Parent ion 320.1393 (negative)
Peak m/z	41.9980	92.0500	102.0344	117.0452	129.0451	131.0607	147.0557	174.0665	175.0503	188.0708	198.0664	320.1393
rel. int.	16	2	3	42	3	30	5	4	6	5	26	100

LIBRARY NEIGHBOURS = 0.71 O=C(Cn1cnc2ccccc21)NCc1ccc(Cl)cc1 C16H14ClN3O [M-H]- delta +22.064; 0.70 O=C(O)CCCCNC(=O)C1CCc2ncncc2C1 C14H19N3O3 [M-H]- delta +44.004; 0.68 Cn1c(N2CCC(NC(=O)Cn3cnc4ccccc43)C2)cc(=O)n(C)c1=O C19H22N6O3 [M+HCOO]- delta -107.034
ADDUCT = [M-H]-
FORMULA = C19H19N3O2
PRECURSOR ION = C19H18N3O2-
FRAGMENTS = 198.0664 C11H8N3O-; 131.0607 C8H7N2-; 117.0452 C7H5N2-
SMILES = C(C(=O)NCC1Cc2ccccc2CO1)n1cnc2ccccc21
INSTRUMENT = Orbitrap ID-X
COLLISION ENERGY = NCE 20/30/60 merged
